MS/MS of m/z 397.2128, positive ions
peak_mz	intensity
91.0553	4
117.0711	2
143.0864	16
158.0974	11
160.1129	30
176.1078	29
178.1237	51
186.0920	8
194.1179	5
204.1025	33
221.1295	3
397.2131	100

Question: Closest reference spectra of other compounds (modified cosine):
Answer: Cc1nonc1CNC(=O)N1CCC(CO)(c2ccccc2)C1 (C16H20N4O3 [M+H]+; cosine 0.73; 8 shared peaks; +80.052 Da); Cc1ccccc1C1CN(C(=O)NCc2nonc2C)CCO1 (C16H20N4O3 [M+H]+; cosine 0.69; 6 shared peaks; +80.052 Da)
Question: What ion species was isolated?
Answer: [M+H]+
Question: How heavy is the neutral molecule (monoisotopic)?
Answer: 396.2049
Question: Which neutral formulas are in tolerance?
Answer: C16H28N8O2S (-0.2 ppm), C23H28N2O4 (+1.6 ppm), C15H32N4O6S (+3.2 ppm), C13H26F6N6O (-4.3 ppm); 78 CHNOPSFCl formulas within 10 ppm
Question: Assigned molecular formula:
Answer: C23H28N2O4
Question: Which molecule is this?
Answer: 4-{[3-(hydroxymethyl)-3-phenylpyrrolidine-1-carbonyl]amino}-5-phenylpentanoic acid
Question: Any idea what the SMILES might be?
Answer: N(C(=O)N1CCC(CO)(c2ccccc2)C1)C(CCC(=O)O)Cc1ccccc1
Question: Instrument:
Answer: Bruker timsTOF Pro 2
Question: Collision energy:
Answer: 20 eV
Question: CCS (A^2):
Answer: 195.8
